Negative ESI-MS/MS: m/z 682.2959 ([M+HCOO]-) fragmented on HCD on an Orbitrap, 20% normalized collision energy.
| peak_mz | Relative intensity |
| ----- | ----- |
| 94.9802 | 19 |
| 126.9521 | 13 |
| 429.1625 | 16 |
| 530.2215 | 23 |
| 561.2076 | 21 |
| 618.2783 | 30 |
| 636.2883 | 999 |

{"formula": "C38H43N3O4S", "fragments": "636.2883 C38H42N3O4S-", "class": "Pyridines and derivatives / Phenylpyridines", "smiles": "CCOc1ccc(-c2ccc(Cn3c(CC(C)(C)C(=O)O)c(SC(C)(C)C)c4cc(OCc5ccc(C)cn5)ccc43)cc2)cn1", "name": "Fiboflapon"}
